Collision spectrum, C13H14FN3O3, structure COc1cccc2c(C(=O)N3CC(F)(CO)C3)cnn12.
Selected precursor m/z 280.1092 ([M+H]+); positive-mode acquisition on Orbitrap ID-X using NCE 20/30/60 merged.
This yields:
**high [30-100%]** 175.0499, 280.1094
**mid [5-30%]** 119.0599, 132.0313, 147.0548, 160.0262
**low [0-5%]** 106.0659, 132.0453
